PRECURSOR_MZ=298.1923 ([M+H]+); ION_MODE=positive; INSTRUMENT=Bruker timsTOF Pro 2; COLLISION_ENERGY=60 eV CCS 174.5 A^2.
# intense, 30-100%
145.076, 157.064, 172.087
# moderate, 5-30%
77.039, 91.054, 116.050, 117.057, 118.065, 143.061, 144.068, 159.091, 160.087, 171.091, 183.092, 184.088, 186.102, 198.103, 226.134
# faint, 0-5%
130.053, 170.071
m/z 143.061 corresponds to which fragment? C9H7N2+. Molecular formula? C18H23N3O. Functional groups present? aniline nitrogen; benzene ring; piperidine; pyrimidine. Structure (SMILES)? C1CN(c2ncnc3ccc(C)cc23)CCC1C1CCCO1.
